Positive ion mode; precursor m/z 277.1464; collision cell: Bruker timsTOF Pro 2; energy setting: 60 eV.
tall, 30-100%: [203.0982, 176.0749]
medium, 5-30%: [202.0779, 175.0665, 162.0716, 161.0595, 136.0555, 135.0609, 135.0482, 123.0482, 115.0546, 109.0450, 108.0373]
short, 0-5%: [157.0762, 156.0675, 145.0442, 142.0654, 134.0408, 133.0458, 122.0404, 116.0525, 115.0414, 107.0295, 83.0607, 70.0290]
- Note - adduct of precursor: [M+H]+
- what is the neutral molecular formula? C14H17FN4O
- What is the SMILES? CNC(=O)NC(C)c1ccc(-n2ccnc2C)c(F)c1
